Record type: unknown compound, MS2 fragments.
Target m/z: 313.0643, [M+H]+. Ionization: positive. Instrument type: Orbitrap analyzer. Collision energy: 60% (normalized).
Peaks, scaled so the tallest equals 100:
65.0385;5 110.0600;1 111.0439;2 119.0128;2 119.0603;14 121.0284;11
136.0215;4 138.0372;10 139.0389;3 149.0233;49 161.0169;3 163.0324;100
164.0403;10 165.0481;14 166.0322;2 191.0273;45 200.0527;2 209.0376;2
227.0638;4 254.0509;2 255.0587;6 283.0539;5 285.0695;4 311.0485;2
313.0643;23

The [M+H]+ assignment implies a neutral mass of 313.0643 - 1.0073 = 312.0570 Da.
There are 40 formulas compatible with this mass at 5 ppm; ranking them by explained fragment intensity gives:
C16H12N2O3S +0.5 ppm, 100%
C13H13FN2O4S -3.1 ppm, 94%
C15H14ClFO4 +1.8 ppm, 85%
Scoring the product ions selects C16H12N2O3S (mass error +0.5 ppm, RDBE 12).
Main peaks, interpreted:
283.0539 C15H11N2O2S+, loss of formaldehyde (CH2O)
255.0587 C14H11N2OS+, loss of C2H2O2
191.0273 C9H7N2OS+, loss of C7H6O2
165.0481 C8H9N2S+, loss of C8H4O3
164.0403 C8H8N2S+, loss of C8H5O3
163.0324 C8H7N2S+, loss of C8H6O3
149.0233 C8H5O3+, loss of C8H8N2S
121.0284 C7H5O2+, loss of C9H8N2OS
65.0385 C5H5+, loss of C11H8N2O3S
Rough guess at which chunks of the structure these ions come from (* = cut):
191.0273 *C(=O)c1sc2nc(C)ccc2c1N
165.0481 *c1sc2nc(C)ccc2c1N
164.0403 *c1sc2nc(C)ccc2c1N
163.0324 *c1sc2nc(C)ccc2c1N
Structure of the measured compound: (3-amino-6-methylthieno[2,3-b]pyridin-2-yl)(1,3-benzodioxol-5-yl)methanone, C16H12N2O3S, Cc1ccc2c(N)c(C(=O)c3ccc4c(c3)OCO4)sc2n1.
